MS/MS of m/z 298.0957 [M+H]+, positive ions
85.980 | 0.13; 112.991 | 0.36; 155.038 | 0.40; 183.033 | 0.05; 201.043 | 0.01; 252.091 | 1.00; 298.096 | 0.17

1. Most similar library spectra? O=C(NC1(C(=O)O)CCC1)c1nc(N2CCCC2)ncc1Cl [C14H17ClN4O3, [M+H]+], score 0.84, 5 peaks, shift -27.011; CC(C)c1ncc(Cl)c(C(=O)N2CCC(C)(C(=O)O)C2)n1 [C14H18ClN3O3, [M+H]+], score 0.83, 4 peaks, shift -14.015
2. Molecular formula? C13H16ClN3O3
3. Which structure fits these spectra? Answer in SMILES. CC(C)c1ncc(Cl)c(C(=O)N2CCCC2C(=O)O)n1
4. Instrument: Bruker timsTOF Pro 2
5. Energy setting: 20/40/60 eV combined
6. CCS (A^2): 161.7
